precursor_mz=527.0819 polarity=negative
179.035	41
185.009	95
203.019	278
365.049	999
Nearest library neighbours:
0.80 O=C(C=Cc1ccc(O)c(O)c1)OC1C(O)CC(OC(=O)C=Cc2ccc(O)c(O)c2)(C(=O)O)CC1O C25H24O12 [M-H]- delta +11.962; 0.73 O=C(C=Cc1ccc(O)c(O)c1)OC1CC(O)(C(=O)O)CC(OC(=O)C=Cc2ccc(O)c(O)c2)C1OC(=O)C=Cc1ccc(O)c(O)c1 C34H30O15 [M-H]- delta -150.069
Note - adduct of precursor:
[M-H]-
Proposed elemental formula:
C25H20O13
Number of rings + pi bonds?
16
NP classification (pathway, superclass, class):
Shikimates and Phenylpropanoids > Phenylpropanoids (C6-C3) > Cinnamic acids and derivatives
Best-matching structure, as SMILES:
O=C(C=Cc1ccc(O)c(O)c1)OC1C=C(C(=O)O)OC(C(=O)O)C1OC(=O)C=Cc1ccc(O)c(O)c1
Which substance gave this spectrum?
(2S,3R,4R)-3,4-bis[[(E)-3-(3,4-dihydroxyphenyl)prop-2-enoyl]oxy]-3,4-dihydro-2H-pyran-2,6-dicarboxylic acid
Name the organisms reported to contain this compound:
Ipomoea batatas
Instrument:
Orbitrap ID-X
Which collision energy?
15% (normalized)
